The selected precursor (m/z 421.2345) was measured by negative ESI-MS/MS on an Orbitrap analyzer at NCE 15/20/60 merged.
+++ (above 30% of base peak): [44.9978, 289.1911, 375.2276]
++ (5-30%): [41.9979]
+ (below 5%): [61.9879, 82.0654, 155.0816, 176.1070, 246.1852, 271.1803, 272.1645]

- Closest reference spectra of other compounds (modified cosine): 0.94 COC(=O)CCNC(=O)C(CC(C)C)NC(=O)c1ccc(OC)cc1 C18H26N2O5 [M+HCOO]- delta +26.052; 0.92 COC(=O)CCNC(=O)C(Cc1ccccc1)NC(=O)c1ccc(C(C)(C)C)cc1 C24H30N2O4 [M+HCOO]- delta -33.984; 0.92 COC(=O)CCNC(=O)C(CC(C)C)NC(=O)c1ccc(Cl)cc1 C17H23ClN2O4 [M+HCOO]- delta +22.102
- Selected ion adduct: [M+HCOO]-
- Composition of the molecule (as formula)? C21H32N2O4
- Product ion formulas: 375.2276 C21H31N2O4-, 289.1911 C17H25N2O2-, 44.9978 CHO2-, 41.9979 CNO-
- List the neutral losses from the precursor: CH2O2 (formic acid from the adduct) to 375.2276
- Is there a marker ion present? 41.9979 = cyanate
- Tentative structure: COC(=O)CCNC(=O)C(CC(C)C)NC(=O)c1ccc(C(C)(C)C)cc1
